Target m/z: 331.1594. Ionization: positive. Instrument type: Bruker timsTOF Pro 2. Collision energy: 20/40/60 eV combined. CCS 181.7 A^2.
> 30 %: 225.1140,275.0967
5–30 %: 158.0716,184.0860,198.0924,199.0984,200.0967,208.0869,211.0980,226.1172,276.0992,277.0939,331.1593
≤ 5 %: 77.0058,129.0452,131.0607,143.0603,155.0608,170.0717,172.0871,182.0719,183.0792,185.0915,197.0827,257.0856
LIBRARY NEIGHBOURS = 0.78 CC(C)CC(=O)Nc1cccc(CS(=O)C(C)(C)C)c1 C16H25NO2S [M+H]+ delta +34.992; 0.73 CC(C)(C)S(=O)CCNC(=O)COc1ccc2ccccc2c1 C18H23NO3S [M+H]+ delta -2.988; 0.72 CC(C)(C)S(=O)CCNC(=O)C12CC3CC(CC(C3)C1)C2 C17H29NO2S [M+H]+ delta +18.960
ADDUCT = [M+H]+
NEUTRAL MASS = 330.1514
FORMULA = C17H22N4OS
FRAGMENTS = 275.0967 C13H15N4OS+; 225.1140 C13H13N4+; 199.0984 C11H11N4+
SMILES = Cc1cc2nc(NCCS(=O)C(C)(C)C)c3ccccc3n2n1
